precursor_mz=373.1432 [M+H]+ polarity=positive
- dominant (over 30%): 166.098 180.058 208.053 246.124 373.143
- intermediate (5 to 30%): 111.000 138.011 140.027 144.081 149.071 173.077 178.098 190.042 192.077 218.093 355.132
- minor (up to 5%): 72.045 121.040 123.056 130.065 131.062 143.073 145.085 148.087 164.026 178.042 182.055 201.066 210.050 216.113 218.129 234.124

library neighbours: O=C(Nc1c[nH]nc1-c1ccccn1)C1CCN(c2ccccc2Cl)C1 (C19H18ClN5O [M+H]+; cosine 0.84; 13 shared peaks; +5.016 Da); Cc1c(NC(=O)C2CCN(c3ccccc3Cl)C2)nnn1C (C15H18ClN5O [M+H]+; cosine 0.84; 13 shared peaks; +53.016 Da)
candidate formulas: C19H21ClN4O2 (+1.7 ppm), C18H29O2PS2 (+3.4 ppm), C16H24F4O3S (-6.2 ppm); 106 CHNOPSFCl formulas within 10 ppm
formula: C19H21ClN4O2
fragments: 246.124 C13H16N3O2+, 208.053 C11H11ClNO+, 180.058 C10H11ClN+, 166.098 C8H12N3O+, 138.011 C7H5ClN+
smiles: O=C(c1ccnc(NC(=O)C2CCN(c3ccccc3Cl)C2)c1)N(C)C
instrument: Bruker timsTOF Pro 2
collision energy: 20/40/60 eV combined
ccs: 188.6
